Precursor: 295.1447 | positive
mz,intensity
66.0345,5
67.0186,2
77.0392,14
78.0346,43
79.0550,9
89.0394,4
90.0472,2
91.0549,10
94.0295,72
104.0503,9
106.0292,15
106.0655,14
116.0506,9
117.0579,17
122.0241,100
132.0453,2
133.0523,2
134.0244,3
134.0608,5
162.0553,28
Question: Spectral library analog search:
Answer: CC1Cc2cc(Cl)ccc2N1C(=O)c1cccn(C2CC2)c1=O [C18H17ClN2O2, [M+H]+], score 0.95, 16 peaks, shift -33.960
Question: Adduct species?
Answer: [M+H]+
Question: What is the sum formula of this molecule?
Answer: C18H18N2O2
Question: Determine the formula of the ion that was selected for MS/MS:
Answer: C18H19N2O2+
Question: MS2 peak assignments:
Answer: 122.0241 C6H4NO2+, 94.0295 C5H4NO+, 78.0346 C5H4N+
Question: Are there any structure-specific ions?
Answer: 91.0549 = benzyl/tropylium, 77.0392 = phenyl
Question: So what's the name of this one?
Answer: 1-cyclopropyl-3-(3-methyl-2,3-dihydro-1H-indole-1-carbonyl)-1,2-dihydropyridin-2-one
Question: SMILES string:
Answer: c1cccc2c1C(C)CN2C(=O)c1cccn(C2CC2)c1=O
Question: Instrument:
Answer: Bruker timsTOF Pro 2
Question: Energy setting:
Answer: 60 eV
Question: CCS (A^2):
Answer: 168.8
